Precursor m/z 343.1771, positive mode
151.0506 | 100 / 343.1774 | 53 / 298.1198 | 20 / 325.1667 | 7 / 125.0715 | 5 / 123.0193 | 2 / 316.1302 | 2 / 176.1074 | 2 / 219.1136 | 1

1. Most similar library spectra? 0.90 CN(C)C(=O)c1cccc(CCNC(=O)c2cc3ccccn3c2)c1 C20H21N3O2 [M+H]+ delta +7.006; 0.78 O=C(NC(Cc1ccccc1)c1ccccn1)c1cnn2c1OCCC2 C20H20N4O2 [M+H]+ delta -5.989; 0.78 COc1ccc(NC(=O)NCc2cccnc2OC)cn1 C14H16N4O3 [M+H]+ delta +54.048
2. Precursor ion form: [M+H]+
3. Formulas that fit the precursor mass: C18H22N4O3 (+1.8 ppm), C16H24F2N4S (+2.5 ppm), C12H24F2N4O5 (-4.8 ppm), C11H27FN6OS2 (+7.7 ppm); 48 CHNOPSFCl formulas within 10 ppm
4. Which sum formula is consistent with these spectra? C18H22N4O3
5. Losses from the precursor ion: H2O (water) to 325.1667, C2H7N (dimethylamine or ethylamine) to 298.1198
6. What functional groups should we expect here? amide; benzene ring; pyrazole
7. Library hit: N-{2-[3-(dimethylcarbamoyl)phenyl]ethyl}-5H,6H,7H-pyrazolo[3,2-b][1,3]oxazine-3-carboxamide
8. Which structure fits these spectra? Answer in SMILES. CN(C)C(=O)c1cccc(CCNC(=O)c2cnn3c2OCCC3)c1
9. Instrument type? Bruker timsTOF Pro 2
10. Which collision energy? 20 eV
11. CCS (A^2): 177.8
